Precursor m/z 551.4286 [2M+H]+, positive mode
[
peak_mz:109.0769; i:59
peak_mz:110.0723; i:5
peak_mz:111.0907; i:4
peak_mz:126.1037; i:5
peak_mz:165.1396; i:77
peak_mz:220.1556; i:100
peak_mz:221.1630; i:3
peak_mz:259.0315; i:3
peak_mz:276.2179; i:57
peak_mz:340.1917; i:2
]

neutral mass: 275.2110
formula: C15H25N5
fragments: 276.2179 C15H26N5+, 220.1556 C11H18N5+, 165.1396 C10H17N2+, 126.1037 C6H12N3+, 109.0769 C6H9N2+
smiles: Cc1n[nH]cc1CNCc1c(C)nn(C(C)(C)C)c1C
instrument: Bruker timsTOF Pro 2
collision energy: 40 eV
ccs: 230.5
